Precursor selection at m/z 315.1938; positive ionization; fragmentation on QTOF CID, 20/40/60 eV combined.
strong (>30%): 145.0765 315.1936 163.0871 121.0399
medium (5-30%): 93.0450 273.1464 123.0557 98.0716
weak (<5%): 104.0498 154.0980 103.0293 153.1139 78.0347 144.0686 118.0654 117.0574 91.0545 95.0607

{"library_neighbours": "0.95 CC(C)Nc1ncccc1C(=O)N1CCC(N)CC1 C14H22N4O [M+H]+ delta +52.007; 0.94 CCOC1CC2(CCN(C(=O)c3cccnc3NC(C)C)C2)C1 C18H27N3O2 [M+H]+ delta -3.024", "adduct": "[M+H]+", "formula": "C16H22N6O", "fragments": "273.1464 C13H17N6O+; 163.0871 C9H11N2O+; 145.0765 C9H9N2+; 121.0399 C6H5N2O+; 93.0450 C5H5N2+", "smiles": "Cc1nc(C)n(C2CN(C(=O)c3cccnc3NC(C)C)C2)n1"}
